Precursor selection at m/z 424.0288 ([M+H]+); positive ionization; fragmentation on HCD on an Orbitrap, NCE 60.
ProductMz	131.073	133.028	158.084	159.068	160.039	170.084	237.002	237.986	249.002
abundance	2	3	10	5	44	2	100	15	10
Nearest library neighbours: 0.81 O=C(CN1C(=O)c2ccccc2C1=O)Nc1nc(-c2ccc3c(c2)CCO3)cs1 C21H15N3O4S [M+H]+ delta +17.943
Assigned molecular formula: C20H14BrN3O3
Peak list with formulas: 237.002 C10H10BrN2+; 160.039 C9H6NO2+; 158.084 C10H10N2+
Elucidated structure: Cc1cc(NC(=O)CN2C(=O)c3ccccc3C2=O)c2cc(Br)ccc2n1
